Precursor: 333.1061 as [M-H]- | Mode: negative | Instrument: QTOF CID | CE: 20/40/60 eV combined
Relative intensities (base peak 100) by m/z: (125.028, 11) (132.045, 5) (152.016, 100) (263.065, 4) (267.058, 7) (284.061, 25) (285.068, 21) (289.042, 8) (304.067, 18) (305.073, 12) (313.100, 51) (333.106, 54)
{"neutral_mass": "334.1129", "fragments": "313.100 C17H14FN2O3-, 304.067 C15H10F2N2O3-, 285.068 C15H10FN2O3-, 284.061 C15H9FN2O3-, 152.016 C7H3FNO2-", "formula": "C17H16F2N2O3", "groups": "amide, benzene ring, aryl fluoride", "smiles": "CCOc1ccc(F)cc1NC(=O)c1ccc(F)c(NC(C)=O)c1"}
